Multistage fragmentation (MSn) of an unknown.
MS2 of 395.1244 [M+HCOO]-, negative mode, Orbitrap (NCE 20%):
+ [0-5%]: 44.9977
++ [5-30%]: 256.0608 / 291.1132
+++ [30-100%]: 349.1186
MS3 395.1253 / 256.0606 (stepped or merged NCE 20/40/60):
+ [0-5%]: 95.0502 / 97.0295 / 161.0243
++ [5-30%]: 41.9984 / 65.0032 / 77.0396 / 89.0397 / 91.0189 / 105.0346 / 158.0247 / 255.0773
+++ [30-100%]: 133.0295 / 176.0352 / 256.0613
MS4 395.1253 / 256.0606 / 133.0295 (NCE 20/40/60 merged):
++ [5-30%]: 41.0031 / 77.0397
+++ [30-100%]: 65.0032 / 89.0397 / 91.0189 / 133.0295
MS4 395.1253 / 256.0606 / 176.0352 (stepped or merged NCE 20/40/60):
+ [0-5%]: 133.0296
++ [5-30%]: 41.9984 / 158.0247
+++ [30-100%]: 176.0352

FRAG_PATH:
C21H19N2O6-, minus C7H9NO2 gives C14H10NO4-, minus C6H5NO2 gives C8H5O2-
C21H19N2O6-, minus C7H9NO2 gives C14H10NO4-, minus C5H4O gives C9H6NO3-
Anyone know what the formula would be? C20H18N2O4. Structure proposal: c1ccoc1CNC(=O)c1cccc(NC(=O)COc2ccccc2)c1. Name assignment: N-(2-furylmethyl)-3-[(phenoxyacetyl)amino]benzamide.
